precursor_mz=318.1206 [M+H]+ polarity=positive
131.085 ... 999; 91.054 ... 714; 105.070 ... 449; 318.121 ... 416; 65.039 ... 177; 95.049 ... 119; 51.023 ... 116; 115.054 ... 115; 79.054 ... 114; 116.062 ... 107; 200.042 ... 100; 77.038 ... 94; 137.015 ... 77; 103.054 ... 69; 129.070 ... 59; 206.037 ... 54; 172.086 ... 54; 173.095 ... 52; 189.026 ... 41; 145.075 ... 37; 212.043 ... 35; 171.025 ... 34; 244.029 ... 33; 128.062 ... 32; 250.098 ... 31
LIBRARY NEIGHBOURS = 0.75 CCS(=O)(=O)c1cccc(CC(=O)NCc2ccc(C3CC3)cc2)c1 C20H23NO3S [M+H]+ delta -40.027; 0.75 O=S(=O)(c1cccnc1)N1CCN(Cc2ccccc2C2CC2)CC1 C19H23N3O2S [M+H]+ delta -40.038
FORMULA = C17H14F3N3
SMILES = N1(c2ccc(C(F)(F)F)c(C#N)n2)CCc2ccccc2C1C
INSTRUMENT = Orbitrap ID-X, MSn scans merged into one pseudo-MS2
COLLISION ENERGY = merged NCE 20/30/40/60
